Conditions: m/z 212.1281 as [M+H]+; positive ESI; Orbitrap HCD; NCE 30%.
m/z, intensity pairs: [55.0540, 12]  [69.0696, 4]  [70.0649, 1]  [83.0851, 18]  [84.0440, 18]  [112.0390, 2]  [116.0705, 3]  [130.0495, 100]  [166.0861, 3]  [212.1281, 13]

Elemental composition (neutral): C11H17NO3
SMILES: O=C(O)C1CC(=O)N(C2CCCCC2)C1
Which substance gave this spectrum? 1-cyclohexyl-5-oxopyrrolidine-3-carboxylic acid
